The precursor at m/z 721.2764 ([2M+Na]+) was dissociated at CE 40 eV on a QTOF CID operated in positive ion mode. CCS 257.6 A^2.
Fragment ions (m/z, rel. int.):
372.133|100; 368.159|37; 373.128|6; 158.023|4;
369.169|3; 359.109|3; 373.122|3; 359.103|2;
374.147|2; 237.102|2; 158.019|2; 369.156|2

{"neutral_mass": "349.1426", "formula": "C20H19N3O3", "groups": "amide, benzene ring, pyridine", "smiles": "Cc1ccc(C(=O)NCc2cccnc2OCc2ccccc2)c(=O)[nH]1"}
